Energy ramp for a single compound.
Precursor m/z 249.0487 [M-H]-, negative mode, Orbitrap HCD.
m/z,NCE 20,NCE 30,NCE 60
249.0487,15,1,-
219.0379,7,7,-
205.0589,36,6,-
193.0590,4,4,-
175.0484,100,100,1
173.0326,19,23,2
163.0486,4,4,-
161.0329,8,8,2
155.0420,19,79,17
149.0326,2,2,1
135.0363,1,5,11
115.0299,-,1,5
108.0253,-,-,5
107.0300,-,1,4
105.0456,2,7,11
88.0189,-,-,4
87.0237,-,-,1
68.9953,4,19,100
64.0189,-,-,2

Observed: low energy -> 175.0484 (C7H6F3N2-) base peak; high energy -> 68.9953 (CF3-) base peak.
Q: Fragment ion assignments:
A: 205.0589 C8H8F3N2O-; 175.0484 C7H6F3N2-; 173.0326 C7H4F3N2-; 155.0420 C7H5F2N2-; 105.0456 C6H5N2-; 68.9953 CF3-
Q: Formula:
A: C9H9F3N2O3
Q: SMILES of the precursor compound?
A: O=C(O)Cn1nc(C(F)(F)F)c2c1CCOC2
